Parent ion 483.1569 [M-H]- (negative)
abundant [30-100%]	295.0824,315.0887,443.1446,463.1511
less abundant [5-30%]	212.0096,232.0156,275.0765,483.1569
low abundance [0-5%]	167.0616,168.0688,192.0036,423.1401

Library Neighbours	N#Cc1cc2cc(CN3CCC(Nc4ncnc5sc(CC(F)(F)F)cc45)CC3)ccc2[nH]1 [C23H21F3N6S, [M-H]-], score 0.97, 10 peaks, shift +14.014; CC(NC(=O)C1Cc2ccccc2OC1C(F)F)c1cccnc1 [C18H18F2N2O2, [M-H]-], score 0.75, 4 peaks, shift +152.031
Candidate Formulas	C20H25F5N2O6 (+1.9 ppm), C24H23F3N6S (-3.1 ppm), C18H22F6N6O3 (-3.3 ppm); 180 CHNOPSFCl formulas within 5 ppm
Formula	C24H23F3N6S
Smiles	c1(NC2CCN(Cc3ccc4[nH]c(C#N)cc4c3C)CC2)ncnc2sc(CC(F)(F)F)cc12
Instrument	Orbitrap ID-X
Collision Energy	stepped or merged NCE 15/20/60
